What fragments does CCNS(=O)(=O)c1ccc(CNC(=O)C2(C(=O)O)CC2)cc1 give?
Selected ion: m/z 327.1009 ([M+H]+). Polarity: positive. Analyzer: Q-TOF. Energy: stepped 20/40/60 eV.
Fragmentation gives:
[
134.098 <1.00>
198.059 <0.23>
106.066 <0.17>
119.074 <0.08>
309.092 <0.06>
107.050 <0.03>
327.102 <0.03>
113.024 <0.02>
97.029 <0.02>
215.086 <0.02>
]
CCS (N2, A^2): 183.4
